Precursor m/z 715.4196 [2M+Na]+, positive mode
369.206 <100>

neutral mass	346.2169
formula	C19H27FN4O
fragments	369.206 C19H27FN4NaO+
instrument	Bruker timsTOF Pro 2
collision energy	stepped 20/40/60 eV
ccs	267.0
